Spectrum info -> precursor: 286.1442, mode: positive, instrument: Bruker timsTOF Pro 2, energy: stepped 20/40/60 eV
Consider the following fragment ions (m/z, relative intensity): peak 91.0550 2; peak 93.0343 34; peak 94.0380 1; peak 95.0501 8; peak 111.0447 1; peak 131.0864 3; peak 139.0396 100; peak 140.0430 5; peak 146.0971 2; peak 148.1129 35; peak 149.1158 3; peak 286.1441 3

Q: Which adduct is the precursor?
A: [M+H]+
Q: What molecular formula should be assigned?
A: C17H19NO3
Q: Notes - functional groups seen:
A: carboxylic acid; tertiary amine; benzene ring; pyrrolidine; furan
Q: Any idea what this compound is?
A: 5-[1-(3-phenylpyrrolidin-1-yl)ethyl]furan-2-carboxylic acid
Q: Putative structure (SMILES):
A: CC(c1ccc(C(=O)O)o1)N1CCC(c2ccccc2)C1
